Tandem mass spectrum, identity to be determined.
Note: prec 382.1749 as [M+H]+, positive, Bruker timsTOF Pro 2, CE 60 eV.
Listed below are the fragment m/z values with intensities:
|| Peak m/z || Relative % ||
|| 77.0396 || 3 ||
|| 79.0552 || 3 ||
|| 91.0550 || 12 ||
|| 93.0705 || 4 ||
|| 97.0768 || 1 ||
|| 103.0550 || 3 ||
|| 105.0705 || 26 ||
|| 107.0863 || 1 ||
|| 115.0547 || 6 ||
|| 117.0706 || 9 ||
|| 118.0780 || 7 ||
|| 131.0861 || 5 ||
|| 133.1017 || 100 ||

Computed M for [M+H]+: 382.1749 - 1.0073 = 381.1676
Of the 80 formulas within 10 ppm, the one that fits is C19H22F3N3O2 (+3.2 ppm, RDBE 9).
Main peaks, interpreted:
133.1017 C10H13+, loss of C9H10F3N3O2
115.0547 C9H7+, loss of C10H16F3N3O2
Output: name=1-methyl-4-{3,3,3-trifluoro-2-[(2,4,6-trimethylphenyl)methyl]propanamido}-1H-pyrrole-2-carboxamide; formula=C19H22F3N3O2; smiles=Cc1cc(C)c(CC(C(=O)Nc2cc(C(N)=O)n(C)c2)C(F)(F)F)c(C)c1
